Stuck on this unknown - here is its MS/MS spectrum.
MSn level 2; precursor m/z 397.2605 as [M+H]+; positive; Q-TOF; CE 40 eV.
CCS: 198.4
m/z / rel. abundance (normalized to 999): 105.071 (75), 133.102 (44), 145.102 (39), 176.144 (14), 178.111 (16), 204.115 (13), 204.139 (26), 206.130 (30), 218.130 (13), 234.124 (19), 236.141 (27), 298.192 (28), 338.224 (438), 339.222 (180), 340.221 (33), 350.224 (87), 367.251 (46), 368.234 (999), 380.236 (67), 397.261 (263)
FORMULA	C23H32N4O2
SMILES	C1COCCC12NCCc1c2ncn1CC(=O)N(C)C(C)Cc1ccccc1C
